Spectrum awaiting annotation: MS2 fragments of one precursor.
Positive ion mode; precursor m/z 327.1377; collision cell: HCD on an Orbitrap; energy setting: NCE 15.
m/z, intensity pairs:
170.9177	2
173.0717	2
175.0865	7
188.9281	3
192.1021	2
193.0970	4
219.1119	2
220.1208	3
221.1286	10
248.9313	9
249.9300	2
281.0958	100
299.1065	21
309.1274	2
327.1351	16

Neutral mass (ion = [M+H]+): 327.1377 - 1.0073 = 326.1304 Da.
Q: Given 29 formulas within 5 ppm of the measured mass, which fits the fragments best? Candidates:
C13H16F2N6O2 +0.4 ppm, 91%
C14H20FN4O2P -1.1 ppm, 90%
C15H22N2O4S +1.2 ppm, 90%
C15H20ClFN4O -1.7 ppm, 88%
C8H17ClF2N10 +3.1 ppm, 77%
NOTE: C15H22N2O4S and C13H16F2N6O2 tie on coverage -> reporting C15H22N2O4S (+1.2 ppm, RDBE 6)
Fragment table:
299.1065 C13H19N2O4S+, loss of ethylene (C2H4)
281.0958 C13H17N2O3S+, loss of ethanol (C2H6O)
221.1286 C12H17N2O2+, loss of C3H6O2S
220.1208 C12H16N2O2+, loss of C3H7O2S
193.0970 C10H13N2O2+, loss of C5H10O2S
175.0865 C10H11N2O+, loss of C5H12O3S
Cleaved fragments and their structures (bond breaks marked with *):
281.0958 *C(=O)Nc1ccc2c(c1)CN(S(=O)(=O)CCC)CC2
221.1286 *N1CCc2ccc(NC(=O)OCC)cc2C1
220.1208 *N1CCc2ccc(NC(=O)OCC)cc2C1
193.0970 *OC(=O)Nc1ccc2c(c1)CN(*)CC2
Correct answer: CCCS(=O)(=O)N1CCc2ccc(NC(=O)OCC)cc2C1 with formula C15H22N2O4S
Remember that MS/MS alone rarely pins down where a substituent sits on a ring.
